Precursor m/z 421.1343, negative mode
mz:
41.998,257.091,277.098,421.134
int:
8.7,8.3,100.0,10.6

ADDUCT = [M+Cl]-
NEUTRAL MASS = 386.1642
CANDIDATE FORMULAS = C16H26F4N2O2S (-0.6 ppm), C21H23FN2O4 (+1.8 ppm), C17H30F3O2PS (-1.9 ppm), C20H28ClFO4 (-2.9 ppm), C13H27FN4O6S (+3.5 ppm); 47 CHNOPSFCl formulas within 5 ppm
FORMULA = C21H23FN2O4
PRECURSOR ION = C21H23ClFN2O4-
FRAGMENTS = 277.098 C17H13N2O2-, 41.998 CNO-
SMILES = c1cccc(CC(NC(=O)OCc2ccccc2)C(=O)NC(C)C(=O)CF)c1
INSTRUMENT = Orbitrap ID-X
COLLISION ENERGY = stepped or merged NCE 15/20/60
